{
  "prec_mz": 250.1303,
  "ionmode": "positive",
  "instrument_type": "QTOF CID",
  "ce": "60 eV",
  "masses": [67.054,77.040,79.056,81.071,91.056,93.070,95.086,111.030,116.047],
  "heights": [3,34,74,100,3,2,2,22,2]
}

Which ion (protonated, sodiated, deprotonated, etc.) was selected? [M+H]+
MolecularFormula: C11H15N5O2
Resolved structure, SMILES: NC(=O)c1[nH]nnc1NC(=O)CC1C=CCCC1
Identity: 4-[2-(cyclohex-2-en-1-yl)acetamido]-1H-1,2,3-triazole-5-carboxamide
